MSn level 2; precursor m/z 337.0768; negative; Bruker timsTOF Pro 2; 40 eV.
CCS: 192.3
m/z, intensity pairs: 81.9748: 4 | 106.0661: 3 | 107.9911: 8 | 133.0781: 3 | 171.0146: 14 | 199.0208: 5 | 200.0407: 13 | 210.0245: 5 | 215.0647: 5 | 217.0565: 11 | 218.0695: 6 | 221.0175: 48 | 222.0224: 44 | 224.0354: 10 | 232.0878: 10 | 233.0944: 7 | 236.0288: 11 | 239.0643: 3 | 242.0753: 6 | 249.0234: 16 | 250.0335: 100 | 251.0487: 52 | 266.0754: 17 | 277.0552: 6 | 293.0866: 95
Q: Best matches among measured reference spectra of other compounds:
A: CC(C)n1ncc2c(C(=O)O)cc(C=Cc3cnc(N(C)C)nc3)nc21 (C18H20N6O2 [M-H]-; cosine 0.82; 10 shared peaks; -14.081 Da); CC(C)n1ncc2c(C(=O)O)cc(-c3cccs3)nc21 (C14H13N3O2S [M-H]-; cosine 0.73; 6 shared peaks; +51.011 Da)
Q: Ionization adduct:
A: [M-H]-
Q: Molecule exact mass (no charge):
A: 338.0837
Q: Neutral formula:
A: C17H14N4O2S
Q: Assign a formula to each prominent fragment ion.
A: 293.0866 C16H13N4S-; 277.0552 C15H9N4S-; 266.0754 C15H12N3S-; 249.0234 C13H5N4S-; 236.0288 C13H6N3S-; 107.9911 C5H2NS-
Q: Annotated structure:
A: CC(C)n1ncc2c(C(=O)O)cc(C=Cc3cc(C#N)cs3)nc21
